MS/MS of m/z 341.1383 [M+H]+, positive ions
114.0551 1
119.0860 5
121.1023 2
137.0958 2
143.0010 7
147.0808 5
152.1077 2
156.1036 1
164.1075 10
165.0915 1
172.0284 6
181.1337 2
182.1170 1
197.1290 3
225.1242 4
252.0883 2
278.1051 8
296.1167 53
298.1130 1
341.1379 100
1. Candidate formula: C15H21ClN4O3
2. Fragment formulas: 296.1167 C14H19ClN3O2+; 278.1051 C14H17ClN3O+; 225.1242 C11H17N2O3+; 172.0284 C6H7ClN3O+; 164.1075 C10H14NO+; 147.0808 C10H11O+; 143.0010 C5H4ClN2O+; 119.0860 C9H11+
3. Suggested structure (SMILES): Cn1ncc(Cl)c1C(=O)N1CCC(C2CCC(C(N)=O)O2)CC1
4. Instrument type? Bruker timsTOF Pro 2
5. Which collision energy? 20 eV
6. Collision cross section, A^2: 170.7
